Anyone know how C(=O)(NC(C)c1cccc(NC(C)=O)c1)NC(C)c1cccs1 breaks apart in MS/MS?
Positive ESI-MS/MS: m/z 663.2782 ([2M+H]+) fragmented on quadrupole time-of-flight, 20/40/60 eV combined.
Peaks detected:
162.092 = 999 C10H12NO+
222.124 = 854 C11H16N3O2+
205.099 = 274 C11H13N2O2+
111.026 = 262 C6H7S+
332.143 = 157 C17H22N3O2S+
120.082 = 39 C8H10N+
CCS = 246.4
